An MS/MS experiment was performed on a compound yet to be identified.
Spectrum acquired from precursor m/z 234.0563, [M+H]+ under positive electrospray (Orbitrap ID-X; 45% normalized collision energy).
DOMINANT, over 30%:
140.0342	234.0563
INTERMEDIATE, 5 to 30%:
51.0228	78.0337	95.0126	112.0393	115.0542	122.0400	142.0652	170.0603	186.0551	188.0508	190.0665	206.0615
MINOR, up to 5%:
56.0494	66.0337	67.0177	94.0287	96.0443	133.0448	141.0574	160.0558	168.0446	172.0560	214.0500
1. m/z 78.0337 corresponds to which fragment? C5H4N+
2. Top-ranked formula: C12H8FNO3
3. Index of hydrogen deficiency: 9
4. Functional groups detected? carboxylic acid; benzene ring; pyridine; aryl fluoride
5. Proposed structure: c1(Oc2ccccc2F)ccc(C(=O)O)cn1
